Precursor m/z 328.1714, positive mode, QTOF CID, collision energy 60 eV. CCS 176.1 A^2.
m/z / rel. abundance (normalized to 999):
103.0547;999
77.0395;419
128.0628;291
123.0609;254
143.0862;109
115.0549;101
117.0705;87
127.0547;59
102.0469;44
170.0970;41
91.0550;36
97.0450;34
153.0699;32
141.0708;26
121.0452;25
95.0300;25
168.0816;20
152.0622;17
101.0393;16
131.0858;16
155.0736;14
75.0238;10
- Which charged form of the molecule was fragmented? [M+H]+
- Which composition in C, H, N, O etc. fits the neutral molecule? C20H22FNO2
- Inferred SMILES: CC(c1cccc(F)c1)N1CCC(c2ccccc2C(=O)O)CC1
